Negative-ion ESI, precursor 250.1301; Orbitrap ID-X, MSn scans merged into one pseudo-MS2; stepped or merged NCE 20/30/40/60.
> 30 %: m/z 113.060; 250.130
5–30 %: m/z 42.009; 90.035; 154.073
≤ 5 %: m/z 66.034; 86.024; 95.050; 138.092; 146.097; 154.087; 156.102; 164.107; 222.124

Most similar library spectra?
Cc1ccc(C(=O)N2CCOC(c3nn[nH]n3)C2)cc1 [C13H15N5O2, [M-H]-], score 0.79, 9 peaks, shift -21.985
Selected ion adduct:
[M-H]-
Formula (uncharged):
C11H17N5O2
Which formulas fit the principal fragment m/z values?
164.107 C10H14NO-, 154.087 C8H12NO2-, 154.073 C5H8N5O-, 113.060 C6H9O2-, 90.035 C6H4N-
Which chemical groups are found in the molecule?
amide, morpholine
Candidate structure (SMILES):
CC1(C)CC1C(=O)N1CCOC(c2nn[nH]n2)C1
